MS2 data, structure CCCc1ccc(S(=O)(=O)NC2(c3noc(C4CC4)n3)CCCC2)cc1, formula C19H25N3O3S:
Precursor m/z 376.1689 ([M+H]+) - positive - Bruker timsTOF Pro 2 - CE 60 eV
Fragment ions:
69.035 3,
77.040 3 (C6H5+),
79.055 2 (C6H7+),
82.066 3 (C5H8N+),
91.055 100 (C7H7+),
92.050 5,
93.071 2 (C7H9+),
94.066 2,
103.055 4 (C8H7+),
104.063 4 (C8H8+),
109.077 29 (C6H9N2+),
115.055 4,
117.071 11 (C9H9+),
119.087 21 (C9H11+),
147.093 6 (C9H11N2+),
177.103 18 (C10H13N2O+)
CCS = 191.7
